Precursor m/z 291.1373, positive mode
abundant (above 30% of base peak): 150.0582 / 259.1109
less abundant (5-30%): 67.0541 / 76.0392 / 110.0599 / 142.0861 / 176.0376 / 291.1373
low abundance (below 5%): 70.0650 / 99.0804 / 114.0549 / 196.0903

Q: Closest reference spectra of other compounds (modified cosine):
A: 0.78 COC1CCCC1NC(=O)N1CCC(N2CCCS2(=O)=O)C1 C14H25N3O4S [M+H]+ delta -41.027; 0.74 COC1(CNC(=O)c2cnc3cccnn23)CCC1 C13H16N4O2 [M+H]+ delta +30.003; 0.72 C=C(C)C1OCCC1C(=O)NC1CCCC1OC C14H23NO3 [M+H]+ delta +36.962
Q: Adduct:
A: [M+H]+
Q: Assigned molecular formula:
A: C12H22N2O4S
Q: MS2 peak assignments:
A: 259.1109 C11H19N2O3S+; 150.0582 C5H12NO2S+; 142.0861 C7H12NO2+; 110.0599 C6H8NO+; 67.0541 C5H7+
Q: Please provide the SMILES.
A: C1(CNC(=O)N2CCS(=O)(=O)CC2C)(OC)CCC1
Q: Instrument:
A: Orbitrap ID-X
Q: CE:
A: NCE 20
